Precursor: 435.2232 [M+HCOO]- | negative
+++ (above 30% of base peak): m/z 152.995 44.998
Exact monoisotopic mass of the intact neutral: 390.2254
Which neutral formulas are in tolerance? C19H34O8 (-1.0 ppm), C18H29F3N4O2 (+1.9 ppm), C16H26N10O2 (+2.5 ppm), C20H35FO4S (+2.5 ppm), C18H32F2N4OS (-3.8 ppm); 25 CHNOPSFCl formulas within 5 ppm
Q: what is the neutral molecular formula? C19H34O8
What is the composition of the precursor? C20H35O10-
Degrees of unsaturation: 3
Natural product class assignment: Terpenoids > Apocarotenoids
SMILES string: C1(OC(C)C=CC2(O)C(C)CC(O)CC2(C)C)OC(CO)C(O)C(O)C1O
Which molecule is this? (3S,5R,6S,7E,9x)-7-Megastigmene-3,6,9-triol 9-glucoside
Organisms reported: Sedum sarmentosum, Alangium premnifolium, Breynia vitis-idaea, Breynia officinalis, among others
MS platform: Orbitrap ID-X
Which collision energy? NCE 30
